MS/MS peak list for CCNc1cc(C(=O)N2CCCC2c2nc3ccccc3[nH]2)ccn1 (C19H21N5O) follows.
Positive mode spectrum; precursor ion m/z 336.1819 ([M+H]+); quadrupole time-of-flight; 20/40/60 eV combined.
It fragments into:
ABUNDANT (30-100%)	171.0926 [C11H11N2+] 336.1824 [C19H22N5O+]
LESS ABUNDANT (5-30%)	94.0660 121.0768 [C7H9N2+] 149.0719 [C8H9N2O+] 156.0690 [C10H8N2+]
LOW ABUNDANCE (0-5%)	119.0612 [C7H7N2+] 169.0766 [C11H9N2+] 267.1247
CCS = 188.6
